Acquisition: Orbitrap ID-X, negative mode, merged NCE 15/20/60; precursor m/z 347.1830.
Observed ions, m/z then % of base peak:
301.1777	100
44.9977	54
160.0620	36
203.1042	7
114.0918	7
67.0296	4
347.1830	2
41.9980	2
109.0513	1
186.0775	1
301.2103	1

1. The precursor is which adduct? [M+HCOO]-
2. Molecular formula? C15H22N6O
3. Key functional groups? amide; pyrazole
4. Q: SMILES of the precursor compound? CCC(CC)C(=O)NCCNc1ccc(-n2cccn2)nn1
